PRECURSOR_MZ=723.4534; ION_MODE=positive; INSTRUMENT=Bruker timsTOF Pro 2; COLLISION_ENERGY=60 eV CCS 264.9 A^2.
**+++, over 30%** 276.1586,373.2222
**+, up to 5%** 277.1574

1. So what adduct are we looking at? [2M+Na]+
2. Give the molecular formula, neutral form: C18H30N4O3
3. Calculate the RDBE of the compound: 6
4. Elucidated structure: CC1CCC(OCC(=O)N2CCCC(O)(Cc3nncn3C)C2)CC1
